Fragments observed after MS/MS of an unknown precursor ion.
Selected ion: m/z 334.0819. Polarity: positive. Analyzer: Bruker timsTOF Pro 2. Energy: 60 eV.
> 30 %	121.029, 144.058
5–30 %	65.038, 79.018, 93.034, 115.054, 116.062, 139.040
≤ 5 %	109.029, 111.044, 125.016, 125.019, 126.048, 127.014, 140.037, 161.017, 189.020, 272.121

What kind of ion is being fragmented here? [M+H]+
What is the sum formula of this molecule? C17H16ClNO4
Predicted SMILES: c1(C2CC2C(=O)NCc2cc(C(=O)O)c(C)o2)cccc(Cl)c1
